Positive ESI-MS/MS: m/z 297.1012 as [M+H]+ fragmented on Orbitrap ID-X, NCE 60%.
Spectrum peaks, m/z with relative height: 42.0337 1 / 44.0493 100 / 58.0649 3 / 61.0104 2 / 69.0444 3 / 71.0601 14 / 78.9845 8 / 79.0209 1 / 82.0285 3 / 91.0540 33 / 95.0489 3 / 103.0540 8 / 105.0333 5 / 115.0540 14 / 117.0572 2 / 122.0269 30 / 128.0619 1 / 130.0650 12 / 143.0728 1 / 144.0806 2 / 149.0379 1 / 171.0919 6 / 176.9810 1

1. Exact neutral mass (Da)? 296.0943
2. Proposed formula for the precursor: C12H17N4O3S+
3. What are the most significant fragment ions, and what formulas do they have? 171.0919 C11H11N2+; 122.0269 C3H8NO2S+; 105.0333 C7H5O+; 91.0540 C7H7+; 78.9845 CH3O2S+; 44.0493 C2H6N+
4. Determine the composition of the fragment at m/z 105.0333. C7H5O+
5. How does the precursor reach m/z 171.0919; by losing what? CH6N2O3S
6. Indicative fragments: 91.0540 = benzyl/tropylium
7. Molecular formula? C12H16N4O3S
8. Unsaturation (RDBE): 7
9. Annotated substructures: alcohol; sulfonamide; benzene ring
10. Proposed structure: CS(=O)(=O)NCCn1cc(C(O)c2ccccc2)nn1
